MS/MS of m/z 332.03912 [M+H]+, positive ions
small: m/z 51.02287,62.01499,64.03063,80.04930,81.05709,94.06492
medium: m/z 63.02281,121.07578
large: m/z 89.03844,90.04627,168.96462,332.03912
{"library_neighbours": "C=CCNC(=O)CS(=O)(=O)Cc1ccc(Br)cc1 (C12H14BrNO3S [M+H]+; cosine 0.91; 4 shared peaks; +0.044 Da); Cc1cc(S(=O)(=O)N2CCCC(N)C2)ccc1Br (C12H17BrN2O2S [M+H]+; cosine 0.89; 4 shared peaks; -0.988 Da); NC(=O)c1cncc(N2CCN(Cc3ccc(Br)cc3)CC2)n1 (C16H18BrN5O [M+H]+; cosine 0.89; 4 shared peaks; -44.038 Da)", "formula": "C15H14BrN3O", "rdbe": "10", "groups": "amide, benzene ring, aryl bromide", "smiles": "c12cc(C(=O)NCc3ccc(Br)cc3)nnc1CCC2", "instrument": "Orbitrap ID-X, MSn scans merged into one pseudo-MS2", "collision_energy": "NCE 20/40/45/60 merged"}
